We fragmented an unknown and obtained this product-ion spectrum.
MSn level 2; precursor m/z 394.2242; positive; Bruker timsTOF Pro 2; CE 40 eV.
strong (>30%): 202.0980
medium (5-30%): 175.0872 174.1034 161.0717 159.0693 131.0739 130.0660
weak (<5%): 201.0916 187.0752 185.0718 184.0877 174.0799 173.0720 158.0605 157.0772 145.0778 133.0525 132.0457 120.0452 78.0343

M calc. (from [M+H]+): 394.2242 - 1.0073 = 393.2169 Da
Of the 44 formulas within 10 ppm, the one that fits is C22H27N5O2 (+1.1 ppm, RDBE 12).
The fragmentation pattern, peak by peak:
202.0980 C11H12N3O+, loss of C11H16N2O
175.0872 C10H11N2O+, loss of C12H17N3O
174.1034 C10H12N3+, loss of C12H16N2O2
161.0717 C9H9N2O+, loss of C13H19N3O
131.0739 C9H9N+, loss of C13H19N4O2
130.0660 C9H8N+, loss of C13H20N4O2
Identified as n1(C)nc(C)c(CN2CCN(c3cccc(OC)c3)CC2)c1Oc1cccnc1 (molecular formula C22H27N5O2).
